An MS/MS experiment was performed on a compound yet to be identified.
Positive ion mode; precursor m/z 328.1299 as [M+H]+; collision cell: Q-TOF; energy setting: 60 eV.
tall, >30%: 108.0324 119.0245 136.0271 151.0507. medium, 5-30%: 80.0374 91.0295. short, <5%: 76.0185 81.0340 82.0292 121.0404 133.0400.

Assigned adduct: [M+H]+. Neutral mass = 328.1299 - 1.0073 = 327.1226 Da.
We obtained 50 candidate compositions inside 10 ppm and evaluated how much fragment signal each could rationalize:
C10H17N9O2S +0.1 ppm, 100%
C14H18FN3O5 -1.3 ppm, 100%
C17H17N3O4 +2.2 ppm, 100%
C12H18ClN7O2 +4.8 ppm, 100%
Rather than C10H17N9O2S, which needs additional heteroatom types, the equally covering C17H17N3O4 is selected (+2.2 ppm, RDBE 11).
Peak-by-peak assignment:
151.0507 C7H7N2O2+, loss of C10H11NO2
136.0271 C6H4N2O2+, loss of C11H14NO2
119.0245 C6H3N2O+, loss of C11H15NO3
108.0324 C5H4N2O+, loss of C12H14NO3
91.0295 C5H3N2+, loss of C12H15NO4
Give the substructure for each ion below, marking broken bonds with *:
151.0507 *C(=O)Nc1ccc(OC)nc1
136.0271 *Oc1ccc(NC(*)=O)cn1
119.0245 *C(=O)Nc1ccc(*)nc1
108.0324 *Nc1ccc(O*)nc1
Our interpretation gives 3,3-bis[(furan-2-yl)methyl]-1-(6-methoxypyridin-3-yl)urea (C17H17N3O4): c1nc(OC)ccc1NC(=O)N(Cc1ccco1)Cc1ccco1
